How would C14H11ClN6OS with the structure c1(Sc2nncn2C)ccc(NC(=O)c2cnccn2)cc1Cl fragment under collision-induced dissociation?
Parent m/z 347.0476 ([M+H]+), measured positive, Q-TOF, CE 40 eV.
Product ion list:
abundant (above 30% of base peak): 79.030 [C4H3N2+] 267.011 [C10H8ClN4OS+]
less abundant (5-30%): 107.025 114.013 [C3H4N3S+] 183.963 [C7H3ClNOS+] 231.034 232.030 347.048 [C14H12ClN6OS+]
low abundance (below 5%): 81.046 [C4H5N2+] 157.983 [C6H5ClNS+] 188.028 [C9H6N3S+] 198.068 [C11H8N3O+] 204.031 264.000 [C11H7ClN3OS+] 297.068 311.071 [C14H11N6OS+]
CCS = 181.9
